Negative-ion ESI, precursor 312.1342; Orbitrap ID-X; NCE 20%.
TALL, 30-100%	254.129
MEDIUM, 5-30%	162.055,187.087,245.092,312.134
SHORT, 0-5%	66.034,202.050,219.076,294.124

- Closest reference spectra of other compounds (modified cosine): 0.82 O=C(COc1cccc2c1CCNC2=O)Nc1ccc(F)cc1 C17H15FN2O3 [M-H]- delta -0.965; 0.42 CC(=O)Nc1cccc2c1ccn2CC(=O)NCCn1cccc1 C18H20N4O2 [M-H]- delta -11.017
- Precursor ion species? [M-H]-
- Possible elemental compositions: C12H28ClN3S2 (+0.5 ppm), C11H24ClN3O5 (+3.3 ppm), C17H19N3O3 (-3.7 ppm), C10H24N3O6P (+3.8 ppm), C15H18F3N3O (+4.1 ppm); 18 CHNOPSFCl formulas within 5 ppm
- Anyone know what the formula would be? C17H19N3O3
- Exercise: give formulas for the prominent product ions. 254.129 C15H16N3O-, 245.092 C13H13N2O3-, 202.050 C11H8NO3-, 187.087 C11H11N2O-, 162.055 C9H8NO2-
- Tentative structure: O=C(COc1ccc2c(c1)NC(=O)CC2)NCCn1cccc1
